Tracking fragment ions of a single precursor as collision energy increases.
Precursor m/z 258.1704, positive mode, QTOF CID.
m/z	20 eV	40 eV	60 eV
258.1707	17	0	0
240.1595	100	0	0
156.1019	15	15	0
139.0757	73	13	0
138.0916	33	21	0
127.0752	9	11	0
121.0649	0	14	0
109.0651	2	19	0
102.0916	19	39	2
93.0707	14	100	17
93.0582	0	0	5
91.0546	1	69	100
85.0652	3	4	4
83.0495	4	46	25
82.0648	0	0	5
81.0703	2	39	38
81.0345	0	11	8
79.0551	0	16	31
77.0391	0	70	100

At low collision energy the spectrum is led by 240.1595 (C13H22NO3+); at high energy, 91.0546 (C7H7+) takes over.
Which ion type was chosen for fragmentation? [M+H]+
Exercise: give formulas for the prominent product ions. 240.1595 C13H22NO3+, 156.1019 C8H14NO2+, 139.0757 C8H11O2+, 138.0916 C8H12NO+, 127.0752 C7H11O2+, 121.0649 C8H9O+, 109.0651 C7H9O+, 102.0916 C5H12NO+
From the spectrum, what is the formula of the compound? C13H23NO4
Deduced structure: CC(C)(C)C(=O)NCC(CC1CCOC1)C(=O)O
